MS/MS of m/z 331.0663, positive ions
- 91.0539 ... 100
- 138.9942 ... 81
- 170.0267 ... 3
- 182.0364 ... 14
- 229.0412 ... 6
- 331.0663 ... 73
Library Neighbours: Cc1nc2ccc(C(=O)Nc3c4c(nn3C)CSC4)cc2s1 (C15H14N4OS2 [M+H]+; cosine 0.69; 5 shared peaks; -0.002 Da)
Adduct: [M+H]+
Formula: C17H15ClN2OS
Fragments: 182.0364 C9H9ClNO+; 138.9942 C7H4ClO+; 91.0539 C7H7+
Diagnostic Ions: 91.0539 = benzyl/tropylium
Smiles: O=C(c1ccccc1Cl)N1CCN=C1SCc1ccccc1
Instrument: Orbitrap ID-X
Collision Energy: 20% (normalized)
